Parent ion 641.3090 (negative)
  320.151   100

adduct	[2M-H]-
formula	C17H23NO5
instrument	Bruker timsTOF Pro 2
collision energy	20 eV
ccs	247.9
